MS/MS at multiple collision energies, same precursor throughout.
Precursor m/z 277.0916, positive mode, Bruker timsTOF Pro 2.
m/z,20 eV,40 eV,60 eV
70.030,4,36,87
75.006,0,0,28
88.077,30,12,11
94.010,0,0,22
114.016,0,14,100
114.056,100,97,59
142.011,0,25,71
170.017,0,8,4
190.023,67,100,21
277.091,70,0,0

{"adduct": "[M+H]+", "fragments": "190.023 C6H3F3N3O+, 114.056 C5H8NO2+, 88.077 C4H10NO+, 70.030 C3H4NO+", "formula": "C10H11F3N4O2", "smiles": "O=C(Nc1ccc(C(F)(F)F)nn1)N1CCOCC1"}
